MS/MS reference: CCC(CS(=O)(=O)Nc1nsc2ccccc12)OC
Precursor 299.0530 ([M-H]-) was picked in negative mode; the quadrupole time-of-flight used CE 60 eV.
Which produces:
strong (>30%): 102.035
medium (5-30%): 115.030 117.046 121.001 147.002 [C7H3N2S-] 148.009 [C4H6NO3S-] 149.018 [C7H5N2S-]
weak (<5%): 64.007 120.997 [C3H5O3S-]
CCS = 166.7
